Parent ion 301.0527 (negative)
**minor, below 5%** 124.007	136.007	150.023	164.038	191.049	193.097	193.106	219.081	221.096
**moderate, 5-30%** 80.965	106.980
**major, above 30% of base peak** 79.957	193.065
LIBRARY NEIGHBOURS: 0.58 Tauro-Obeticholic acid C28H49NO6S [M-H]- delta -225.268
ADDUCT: [M-H]-
CANDIDATE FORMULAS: C11H14F4O3S (0.0 ppm), C10H15N4O3PS (-0.9 ppm), C8H18N2O6S2 (-2.2 ppm), C14H16F2OS2 (-3.6 ppm), C16H14O4S (-4.3 ppm); 33 CHNOPSFCl formulas within 5 ppm
FORMULA: C8H18N2O6S2
CLASS: Organoheterocyclic compounds > Diazinanes > Piperazines
GROUPS: tertiary amine, sulfonic acid, piperazine
SMILES: O=S(=O)(O)CCN1CCN(CCS(=O)(=O)O)CC1
NAME: PIPES
INSTRUMENT: Orbitrap ID-X
COLLISION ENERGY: NCE 60
